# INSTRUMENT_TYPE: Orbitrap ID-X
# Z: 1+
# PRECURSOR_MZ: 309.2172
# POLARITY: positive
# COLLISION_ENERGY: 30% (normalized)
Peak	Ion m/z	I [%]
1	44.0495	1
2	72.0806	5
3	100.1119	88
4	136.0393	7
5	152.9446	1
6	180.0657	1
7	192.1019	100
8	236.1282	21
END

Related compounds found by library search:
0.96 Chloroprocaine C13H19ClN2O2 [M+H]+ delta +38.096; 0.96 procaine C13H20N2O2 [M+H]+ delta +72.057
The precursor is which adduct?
[M+H]+
Molecular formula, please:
C17H28N2O3
Name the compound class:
Benzoic acids and derivatives
Structure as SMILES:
CCCCOc1cc(C(=O)OCCN(CC)CC)ccc1N
Q: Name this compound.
Oxybuprocaine
